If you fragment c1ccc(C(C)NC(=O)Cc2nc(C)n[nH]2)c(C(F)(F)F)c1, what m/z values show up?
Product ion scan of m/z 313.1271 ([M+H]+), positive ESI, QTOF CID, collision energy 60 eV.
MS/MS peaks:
strong (>30%): 133.045
medium (5-30%): 96.056 124.051 153.052
weak (<5%): 103.055 127.036
